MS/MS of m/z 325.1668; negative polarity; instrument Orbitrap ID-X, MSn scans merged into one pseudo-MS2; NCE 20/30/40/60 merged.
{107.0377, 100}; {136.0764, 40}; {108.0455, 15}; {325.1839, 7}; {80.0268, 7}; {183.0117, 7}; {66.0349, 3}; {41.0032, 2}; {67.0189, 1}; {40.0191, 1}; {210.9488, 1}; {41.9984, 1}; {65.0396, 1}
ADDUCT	[M-H]-
NEUTRAL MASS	326.1743
FORMULA	C18H22N4O2
FRAGMENTS	136.0764 C8H10NO-, 108.0455 C6H6NO-, 107.0377 C6H5NO-, 80.0268 C5H4O-
SMILES	CCOc1cccc(NC(=O)NC2CCN(c3ccccn3)C2)c1
